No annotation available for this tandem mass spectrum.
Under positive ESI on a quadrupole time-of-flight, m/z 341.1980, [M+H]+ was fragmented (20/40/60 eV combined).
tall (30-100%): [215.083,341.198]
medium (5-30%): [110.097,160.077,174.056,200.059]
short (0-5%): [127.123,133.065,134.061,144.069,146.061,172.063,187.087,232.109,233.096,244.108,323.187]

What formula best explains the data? C19H24N4O2
Compound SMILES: N1CCC2(CC1)CC2NC(=O)c1nc(-c2cccc(OC)c2)[nH]c1C
Name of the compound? N-{6-azaspiro[2.5]octan-1-yl}-2-(3-methoxyphenyl)-5-methyl-1H-imidazole-4-carboxamide
